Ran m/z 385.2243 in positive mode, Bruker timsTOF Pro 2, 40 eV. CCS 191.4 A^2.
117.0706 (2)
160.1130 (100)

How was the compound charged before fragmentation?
[M+H]+
Formulas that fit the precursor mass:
C21H28N4O3 (+2.3 ppm), C13H33ClN8OS (-4.2 ppm), C18H29F5N2O (-7.8 ppm), C18H30ClFN6 (-8.9 ppm); 59 CHNOPSFCl formulas within 10 ppm
Molecular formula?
C21H28N4O3
Annotated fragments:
160.1130 C11H14N+
Functional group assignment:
amide, imide, tertiary amine, urea, benzene ring, piperidine
Proposed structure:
CC(C(=O)N1CCC(C2(C)NC(=O)NC2=O)CC1)N1CCc2ccccc2C1
